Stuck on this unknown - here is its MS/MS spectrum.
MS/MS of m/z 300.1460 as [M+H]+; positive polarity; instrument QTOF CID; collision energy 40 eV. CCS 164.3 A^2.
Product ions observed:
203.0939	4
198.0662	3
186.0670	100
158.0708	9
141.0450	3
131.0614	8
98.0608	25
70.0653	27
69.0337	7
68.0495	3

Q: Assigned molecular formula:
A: C15H17N5O2
Q: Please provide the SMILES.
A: NC(=O)c1ccn(-c2ccccc2NC(=O)C2CCNC2)n1
Q: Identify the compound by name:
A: 1-{2-[(3S)-pyrrolidine-3-amido]phenyl}-1H-pyrazole-3-carboxamide
